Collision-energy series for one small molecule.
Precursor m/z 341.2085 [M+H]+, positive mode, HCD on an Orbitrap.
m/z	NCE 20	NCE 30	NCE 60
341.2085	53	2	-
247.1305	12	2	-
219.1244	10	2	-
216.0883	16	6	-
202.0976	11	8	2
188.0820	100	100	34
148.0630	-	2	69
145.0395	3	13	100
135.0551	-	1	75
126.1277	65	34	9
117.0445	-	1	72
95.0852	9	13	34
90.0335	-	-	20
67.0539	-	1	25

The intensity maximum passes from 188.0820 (C10H10N3O+) at low energy to 145.0395 (C8H5N2O+) at high energy.
Best-fit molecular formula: C18H24N6O. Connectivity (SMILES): c1(C(=O)N2CCN(C)CC23CCCCC3)cncc(-n2ccnn2)c1.
